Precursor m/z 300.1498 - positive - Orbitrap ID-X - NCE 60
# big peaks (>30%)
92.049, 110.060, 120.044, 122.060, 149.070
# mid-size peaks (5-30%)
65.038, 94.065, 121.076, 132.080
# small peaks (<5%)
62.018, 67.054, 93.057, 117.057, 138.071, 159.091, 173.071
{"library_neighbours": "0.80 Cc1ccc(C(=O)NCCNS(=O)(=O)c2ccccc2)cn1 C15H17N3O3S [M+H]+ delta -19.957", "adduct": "[M+H]+", "neutral_mass": "299.1434", "formula": "C17H18FN3O", "smiles": "Cc1ccc(C(=O)N2CCC(F)(c3cccnc3)CC2)cn1", "name": "5-[4-fluoro-4-(pyridin-3-yl)piperidine-1-carbonyl]-2-methylpyridine"}
